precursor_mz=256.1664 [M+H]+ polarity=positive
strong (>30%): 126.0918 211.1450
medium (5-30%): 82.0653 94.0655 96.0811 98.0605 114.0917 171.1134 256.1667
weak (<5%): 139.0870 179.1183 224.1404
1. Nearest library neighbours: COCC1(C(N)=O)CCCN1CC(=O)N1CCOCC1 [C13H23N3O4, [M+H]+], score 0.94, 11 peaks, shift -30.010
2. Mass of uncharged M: 255.1583
3. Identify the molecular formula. C12H21N3O3
4. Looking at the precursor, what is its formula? C12H22N3O3+
5. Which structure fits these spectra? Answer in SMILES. COCC1(C(N)=O)CCCN1CC(=O)N1CCC1
6. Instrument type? Bruker timsTOF Pro 2
7. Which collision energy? 20/40/60 eV combined
8. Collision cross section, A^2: 157.1
